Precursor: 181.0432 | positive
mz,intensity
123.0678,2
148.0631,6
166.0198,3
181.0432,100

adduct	[M+H]+
formula	C8H8N2OS
fragments	166.0198 C7H6N2OS+
neutral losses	CH3 (a methyl radical) to 166.0198
smiles	COc1ccc2[nH]c(=S)[nH]c2c1
instrument	Orbitrap ID-X
collision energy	NCE 20%
